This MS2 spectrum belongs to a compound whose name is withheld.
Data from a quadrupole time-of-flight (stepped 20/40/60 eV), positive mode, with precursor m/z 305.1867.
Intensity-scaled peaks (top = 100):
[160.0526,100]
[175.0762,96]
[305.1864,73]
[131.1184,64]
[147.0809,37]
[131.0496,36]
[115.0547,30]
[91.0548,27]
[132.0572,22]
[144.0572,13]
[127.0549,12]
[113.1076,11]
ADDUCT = [M+H]+
NEUTRAL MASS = 304.1787
PRECURSOR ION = C17H25N2O3+
FRAGMENTS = 175.0762 C11H11O2+; 160.0526 C10H8O2+; 131.1184 C6H15N2O+
DIAGNOSTIC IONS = 91.0548 = benzyl/tropylium
FORMULA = C17H24N2O3
RDBE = 7
GROUPS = amide, alcohol, methoxy, tertiary amine, benzene ring, piperazine
SMILES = COc1ccccc1C1CC1C(=O)N1CCN(CCO)CC1
